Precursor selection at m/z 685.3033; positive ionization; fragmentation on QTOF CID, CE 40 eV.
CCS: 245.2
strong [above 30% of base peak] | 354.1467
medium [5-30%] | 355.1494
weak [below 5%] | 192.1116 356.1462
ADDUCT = [2M+Na]+
FORMULA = C14H25N3O4S
SMILES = COCC1(S(=O)(=O)N2CCCC(N3CCNC3=O)C2)CCC1
